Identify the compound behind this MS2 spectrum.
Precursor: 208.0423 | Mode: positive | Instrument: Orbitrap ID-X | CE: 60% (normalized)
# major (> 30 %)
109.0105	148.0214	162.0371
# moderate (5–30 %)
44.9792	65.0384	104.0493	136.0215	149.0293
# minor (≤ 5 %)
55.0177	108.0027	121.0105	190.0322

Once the [M+H]+ adduct is accounted for, M = 208.0423 - 1.0073 = 207.0350 Da.
For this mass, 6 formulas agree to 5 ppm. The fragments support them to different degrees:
C10H9NO2S -1.8 ppm, 100%
C4H8F3NO5 -2.1 ppm, 49%
C5H10ClN5S +2.3 ppm, 9%
C7H7F2NO4 +3.4 ppm, 3%
C5H9F4NOS +4.5 ppm, 7%
Alternative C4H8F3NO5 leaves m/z 136.0215 unexplained; C10H9NO2S annotates it as C7H6NS+.
Looks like C10H9NO2S is the answer: fragments fit, -1.8 ppm, RDBE 7.
Fragment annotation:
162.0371 C9H8NS+, loss of formic acid (or H2O + CO) (CH2O2)
149.0293 C8H7NS+, loss of C2H3O2
148.0214 C8H6NS+, loss of acetic acid (C2H4O2)
136.0215 C7H6NS+, loss of C3H4O2
Give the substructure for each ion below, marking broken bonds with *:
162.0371 *CCc1nc2ccccc2s1
149.0293 *Cc1nc2ccccc2s1
148.0214 *Cc1nc2ccccc2s1
136.0215 *c1nc2ccccc2s1
The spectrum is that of 3-(1,3-benzothiazol-2-yl)propanoic acid, C10H9NO2S, SMILES O=C(O)CCc1nc2ccccc2s1.
